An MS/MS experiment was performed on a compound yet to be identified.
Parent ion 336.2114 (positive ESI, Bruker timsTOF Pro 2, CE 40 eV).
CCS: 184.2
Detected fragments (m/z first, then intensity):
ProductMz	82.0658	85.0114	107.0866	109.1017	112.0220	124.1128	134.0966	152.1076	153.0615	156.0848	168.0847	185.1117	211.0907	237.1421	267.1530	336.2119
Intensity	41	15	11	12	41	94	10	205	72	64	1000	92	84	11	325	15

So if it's [M+H]+, the molecule itself is 336.2114 - 1.0073 = 335.2041 Da.
Accurate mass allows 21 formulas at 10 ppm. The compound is C18H29N3OS (+3.0 ppm, 6 rings plus double bonds).
The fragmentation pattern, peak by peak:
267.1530 C14H23N2OS+, loss of C4H7N
211.0907 C10H15N2OS+, loss of C8H15N
185.1117 C9H17N2S+, loss of C9H13NO
168.0847 C9H14NS+, loss of C9H16N2O
156.0848 C8H14NS+, loss of C10H16N2O
153.0615 C8H11NS+, loss of C10H19N2O
152.1076 C9H14NO+, loss of C9H16N2S
124.1128 C8H14N+, loss of C10H16N2OS
82.0658 C5H8N+, loss of C13H22N2OS
Annotated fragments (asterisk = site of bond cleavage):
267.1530 *CCCC(*)C(=O)NCCc1csc(C(C)(C)C)n1
211.0907 *C(=O)NCCc1csc(C(C)(C)C)n1
185.1117 *NCCc1csc(C(C)(C)C)n1
168.0847 *CCc1csc(C(C)(C)C)n1
Formula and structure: C18H29N3OS; CC(C)(C)c1nc(CCNC(=O)C2CCCNC2C2CC2)cs1
